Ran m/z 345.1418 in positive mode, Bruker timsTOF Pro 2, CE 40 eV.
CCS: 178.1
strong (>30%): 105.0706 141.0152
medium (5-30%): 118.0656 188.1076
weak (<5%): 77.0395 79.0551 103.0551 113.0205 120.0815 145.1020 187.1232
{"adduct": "[M+H]+", "candidate_formulas": "C10H21FN4O8 (+0.5 ppm), C19H18F2N2O2 (+2.6 ppm), C13H20F4N2O4 (-4.1 ppm), C22H17FN2O (+5.9 ppm); 70 CHNOPSFCl formulas within 10 ppm", "formula": "C19H18F2N2O2", "fragments": "141.0152 C7H3F2O+; 118.0656 C8H8N+; 113.0205 C6H3F2+", "groups": "amide; lactam; benzene ring; aryl fluoride", "smiles": "O=C(NCc1ccccc1CN1CCCC1=O)c1cccc(F)c1F"}
